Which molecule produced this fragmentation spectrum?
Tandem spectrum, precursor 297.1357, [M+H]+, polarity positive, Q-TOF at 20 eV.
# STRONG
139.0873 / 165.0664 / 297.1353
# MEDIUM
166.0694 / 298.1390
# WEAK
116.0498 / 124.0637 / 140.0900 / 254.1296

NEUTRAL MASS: 296.1273
PRECURSOR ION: C16H17N4O2+
FRAGMENTS: 165.0664 C8H9N2O2+, 139.0873 C7H11N2O+, 124.0637 C6H8N2O+, 116.0498 C8H6N+
FORMULA: C16H16N4O2
RDBE: 11
GROUPS: methoxy; nitrile; urea; benzene ring; pyridine
SMILES: COc1ccc(C)nc1NC(=O)NCc1cccc(C#N)c1
